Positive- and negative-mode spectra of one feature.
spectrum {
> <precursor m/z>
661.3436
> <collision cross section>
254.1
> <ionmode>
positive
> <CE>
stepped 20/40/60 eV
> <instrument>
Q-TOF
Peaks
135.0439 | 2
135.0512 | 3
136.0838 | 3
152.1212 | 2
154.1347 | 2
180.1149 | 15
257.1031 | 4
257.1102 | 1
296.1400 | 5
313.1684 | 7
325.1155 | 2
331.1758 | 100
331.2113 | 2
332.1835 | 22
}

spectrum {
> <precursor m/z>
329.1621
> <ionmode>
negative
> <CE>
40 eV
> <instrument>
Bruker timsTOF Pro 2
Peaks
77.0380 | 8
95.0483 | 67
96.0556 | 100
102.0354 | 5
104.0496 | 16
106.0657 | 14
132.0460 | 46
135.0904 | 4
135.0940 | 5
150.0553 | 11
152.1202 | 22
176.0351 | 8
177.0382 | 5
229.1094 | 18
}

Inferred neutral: 330.1682 from 661.3436 as [2M+H]+, 330.1694 from 329.1621 as [M-H]-
FORMULA: C17H22N4O3
FRAGMENTS: from the [M-H]- precursor, 229.1094 C12H13N4O-, 152.1202 C8H14N3-, 132.0460 C8H6NO-, 96.0556 C4H6N3-, 95.0483 C6H7O-
SMILES: Cc1c(NC(=O)NCc2cccc(C(=O)O)c2)cnn1CC(C)C
NAME: 3-[({[5-methyl-1-(2-methylpropyl)-1H-pyrazol-4-yl]carbamoyl}amino)methyl]benzoic acid
